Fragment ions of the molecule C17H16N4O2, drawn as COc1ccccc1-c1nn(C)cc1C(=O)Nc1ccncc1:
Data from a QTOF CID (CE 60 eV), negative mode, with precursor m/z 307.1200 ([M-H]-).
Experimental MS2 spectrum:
#1 93.046;40 (C5H5N2-)
#2 114.047;100
#3 117.046;20
#4 118.028;7
#5 142.066;7 (C10H8N-)
#6 192.059;11
#7 194.071;12
#8 194.077;11
#9 220.064;12
#10 259.063;18 (C15H7N4O-)
CCS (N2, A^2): 177.0
